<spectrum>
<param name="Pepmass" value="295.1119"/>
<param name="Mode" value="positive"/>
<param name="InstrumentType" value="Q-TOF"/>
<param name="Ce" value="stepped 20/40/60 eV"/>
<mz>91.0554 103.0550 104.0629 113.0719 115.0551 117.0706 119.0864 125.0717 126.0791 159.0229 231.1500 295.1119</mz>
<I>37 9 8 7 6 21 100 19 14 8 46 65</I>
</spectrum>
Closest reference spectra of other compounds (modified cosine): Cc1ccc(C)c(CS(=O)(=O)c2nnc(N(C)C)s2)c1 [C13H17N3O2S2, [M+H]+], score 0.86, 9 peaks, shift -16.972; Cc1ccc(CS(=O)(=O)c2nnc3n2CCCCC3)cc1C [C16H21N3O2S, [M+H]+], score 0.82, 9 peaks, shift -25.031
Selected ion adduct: [M+H]+
Neutral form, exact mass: 294.1038
Assigned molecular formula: C14H18N2O3S
Top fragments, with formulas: 119.0864 C9H11+, 117.0706 C9H9+, 113.0719 C5H9N2O+, 104.0629 C8H8+, 103.0550 C8H7+, 91.0554 C7H7+
Characteristic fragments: 91.0554 = benzyl/tropylium
Groups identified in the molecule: sulfone; alcohol; benzene ring; imidazole
Compound: {1-methyl-2-[2-(4-methylphenyl)ethanesulfonyl]-1H-imidazol-5-yl}methanol
Annotated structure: Cc1ccc(CCS(=O)(=O)c2ncc(CO)n2C)cc1
